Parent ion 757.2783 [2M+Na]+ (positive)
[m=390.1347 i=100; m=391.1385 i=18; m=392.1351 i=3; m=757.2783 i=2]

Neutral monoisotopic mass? 367.1453. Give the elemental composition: C18H25NO5S. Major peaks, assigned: 390.1347 C18H25NNaO5S+. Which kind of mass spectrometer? Bruker timsTOF Pro 2. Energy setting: 20 eV. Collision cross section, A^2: 260.7.
